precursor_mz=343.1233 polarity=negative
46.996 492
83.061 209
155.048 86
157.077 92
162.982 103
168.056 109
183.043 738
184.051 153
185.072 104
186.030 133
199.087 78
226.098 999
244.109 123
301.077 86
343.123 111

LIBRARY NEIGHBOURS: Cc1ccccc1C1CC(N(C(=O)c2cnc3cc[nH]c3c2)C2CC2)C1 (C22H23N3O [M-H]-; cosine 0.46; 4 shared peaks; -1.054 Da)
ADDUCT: [M-H]-
FORMULA: C17H20N4O2S
SMILES: CSCCNC(=O)c1cc(-c2ccco2)nc2c1cnn2C(C)C
INSTRUMENT: Orbitrap ID-X
COLLISION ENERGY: 45% (normalized)
